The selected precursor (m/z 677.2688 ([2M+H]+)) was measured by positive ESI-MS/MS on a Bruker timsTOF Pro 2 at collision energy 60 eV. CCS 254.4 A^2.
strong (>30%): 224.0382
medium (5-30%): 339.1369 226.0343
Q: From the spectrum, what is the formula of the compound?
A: C16H22N2O4S
Q: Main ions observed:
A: 339.1369 C16H23N2O4S+, 224.0382 C10H10NO3S+
Q: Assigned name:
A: 2-[4-(2,6-dimethylmorpholine-4-carbonyl)phenyl]-1lambda6,2-thiazolidine-1,1-dione
Q: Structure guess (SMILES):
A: CC1CN(C(=O)c2ccc(N3CCCS3(=O)=O)cc2)CC(C)O1
